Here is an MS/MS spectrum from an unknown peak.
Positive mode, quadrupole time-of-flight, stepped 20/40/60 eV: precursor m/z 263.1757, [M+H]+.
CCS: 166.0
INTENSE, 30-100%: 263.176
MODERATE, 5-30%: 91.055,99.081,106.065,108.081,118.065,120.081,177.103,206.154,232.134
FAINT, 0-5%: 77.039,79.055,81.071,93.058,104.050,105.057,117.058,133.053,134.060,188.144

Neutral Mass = 262.1681
Precursor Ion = C15H23N2O2+
Diagnostic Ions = 77.039 = phenyl
Formula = C15H22N2O2
Rdbe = 6
Smiles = CNC(=O)c1cccc(NCCC2CCOC2)c1C
Name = N,2-dimethyl-3-{[2-(oxolan-3-yl)ethyl]amino}benzamide
